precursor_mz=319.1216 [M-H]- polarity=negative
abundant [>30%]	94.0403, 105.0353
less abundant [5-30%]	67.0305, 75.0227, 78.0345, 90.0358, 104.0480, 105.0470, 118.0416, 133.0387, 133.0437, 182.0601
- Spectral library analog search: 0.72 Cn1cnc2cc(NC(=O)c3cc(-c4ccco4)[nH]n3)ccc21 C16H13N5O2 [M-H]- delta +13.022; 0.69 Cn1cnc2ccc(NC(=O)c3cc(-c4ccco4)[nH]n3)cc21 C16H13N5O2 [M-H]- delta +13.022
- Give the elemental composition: C15H17FN4O3
- Resolved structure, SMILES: COC1CN(C(=O)c2ccc(CO)c(F)c2)CC1c1c[nH]nn1
- Instrument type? Bruker timsTOF Pro 2
- Energy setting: 60 eV
- Collision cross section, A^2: 180.1
